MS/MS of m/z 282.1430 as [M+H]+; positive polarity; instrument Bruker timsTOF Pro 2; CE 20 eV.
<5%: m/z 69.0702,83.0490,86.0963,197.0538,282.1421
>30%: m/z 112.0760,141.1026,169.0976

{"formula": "C11H18F3N3O2", "smiles": "CC1CCN(C(=O)NCC(=O)N(C)CC(F)(F)F)C1", "name": "N-methyl-2-[(3-methylpyrrolidine-1-carbonyl)amino]-N-(2,2,2-trifluoroethyl)acetamide"}
